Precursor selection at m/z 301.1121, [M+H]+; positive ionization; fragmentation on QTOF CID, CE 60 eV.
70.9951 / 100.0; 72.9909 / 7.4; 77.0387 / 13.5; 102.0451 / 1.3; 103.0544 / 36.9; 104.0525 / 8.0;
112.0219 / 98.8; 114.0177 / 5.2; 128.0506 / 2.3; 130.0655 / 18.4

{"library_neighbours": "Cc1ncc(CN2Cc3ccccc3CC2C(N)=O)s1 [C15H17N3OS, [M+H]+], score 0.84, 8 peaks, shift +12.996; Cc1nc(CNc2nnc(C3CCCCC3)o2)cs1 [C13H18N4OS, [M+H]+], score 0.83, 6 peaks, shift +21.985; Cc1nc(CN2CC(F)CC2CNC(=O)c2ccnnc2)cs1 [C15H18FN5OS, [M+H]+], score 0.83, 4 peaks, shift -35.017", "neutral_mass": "300.1045", "candidate_formulas": "C15H16N4OS (+1.1 ppm), C10H11F3N8 (-3.5 ppm), C11H22ClFN2O2S (-8.8 ppm), C11H18F2O7 (+9.2 ppm), C9H16ClF3N6 (-9.6 ppm); 40 CHNOPSFCl formulas within 10 ppm", "formula": "C15H16N4OS", "fragments": "130.0655 C9H8N+; 112.0219 C5H6NS+; 103.0544 C8H7+; 77.0387 C6H5+", "smiles": "Cc1nc(CNC(=O)NC(C)c2ccc(C#N)cc2)cs1"}
